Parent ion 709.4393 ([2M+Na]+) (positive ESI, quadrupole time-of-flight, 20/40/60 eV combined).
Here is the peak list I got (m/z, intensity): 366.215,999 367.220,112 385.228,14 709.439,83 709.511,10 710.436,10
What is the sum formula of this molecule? C20H29N3O2.
